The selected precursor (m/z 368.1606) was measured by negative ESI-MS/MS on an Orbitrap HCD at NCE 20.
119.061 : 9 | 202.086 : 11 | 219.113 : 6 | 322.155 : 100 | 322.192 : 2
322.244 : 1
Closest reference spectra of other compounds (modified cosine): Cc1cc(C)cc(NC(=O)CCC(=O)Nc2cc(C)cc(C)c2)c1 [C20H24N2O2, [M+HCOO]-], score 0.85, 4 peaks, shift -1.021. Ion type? [M+HCOO]-. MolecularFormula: C19H21N3O2. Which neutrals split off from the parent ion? CH2O2 (formic acid from the adduct) to 322.155. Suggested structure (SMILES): CC(C)C(NC(=O)c1ccccc1)C(=O)NN=Cc1ccccc1.
